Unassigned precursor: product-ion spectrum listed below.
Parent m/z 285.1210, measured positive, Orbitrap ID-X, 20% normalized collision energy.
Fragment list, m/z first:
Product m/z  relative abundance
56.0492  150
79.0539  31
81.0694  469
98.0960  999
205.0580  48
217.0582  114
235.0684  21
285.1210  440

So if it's [M+H-H2O]+, the molecule itself is 285.1210 + 17.0033 = 302.1243 Da.
Formula: C14H17F3N2O2, +0.3 ppm, RDBE 6 (one of 19 candidates at 5 ppm).
Reading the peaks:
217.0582 C9H8F3N2O+, loss of C5H8
205.0580 C8H8F3N2O+, loss of C6H8
98.0960 C6H12N+, loss of C8H4F3NO
81.0694 C6H9+, loss of C8H7F3N2O
79.0539 C6H7+, loss of C8H9F3N2O
56.0492 C3H6N+, loss of C11H10F3NO
Output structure O=C(NCCC(O)C1CC1)Nc1cccc(C(F)(F)F)c1, formula C14H17F3N2O2.
Stereochemistry: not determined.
